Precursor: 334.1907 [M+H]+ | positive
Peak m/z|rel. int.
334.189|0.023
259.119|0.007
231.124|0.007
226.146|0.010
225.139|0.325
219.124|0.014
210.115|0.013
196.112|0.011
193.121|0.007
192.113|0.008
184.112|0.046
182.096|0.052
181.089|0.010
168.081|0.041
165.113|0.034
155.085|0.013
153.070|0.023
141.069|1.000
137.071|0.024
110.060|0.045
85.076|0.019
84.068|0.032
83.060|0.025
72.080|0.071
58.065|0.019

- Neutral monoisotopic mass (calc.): 333.1841
- Formula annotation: C21H23N3O
- Which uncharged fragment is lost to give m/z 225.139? C6H7NO
- Functional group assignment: tertiary amine; benzene ring; piperazine; furan
- Proposed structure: CC(=NN1CCN(Cc2cccc3ccccc23)CC1)c1ccco1
- Instrument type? Orbitrap ID-X
- Energy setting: NCE 30
